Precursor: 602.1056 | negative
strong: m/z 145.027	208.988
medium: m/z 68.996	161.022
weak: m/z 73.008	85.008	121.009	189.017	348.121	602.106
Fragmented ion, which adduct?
[M-H]-
Formula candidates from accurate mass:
C31H16ClF2N9O (-0.9 ppm), C28H31Cl2F3NO2PS (-2.2 ppm), C15H23F5N7O11P (+2.6 ppm), C27H23F6NO6S (-3.6 ppm); 433 CHNOPSFCl formulas within 5 ppm
Which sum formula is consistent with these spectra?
C27H23F6NO6S
Which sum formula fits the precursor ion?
C27H22F6NO6S-
Which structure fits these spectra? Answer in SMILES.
CC(C)(CC1CN(S(=O)(=O)c2cccc(C(F)(F)F)c2)c2cc(-c3cc(F)cc(OC(F)F)c3)ccc2O1)C(=O)O
Record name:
Cintirorgon
Instrument:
Orbitrap ID-X, MSn scans merged into one pseudo-MS2
Collision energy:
merged NCE 20/30/40/60
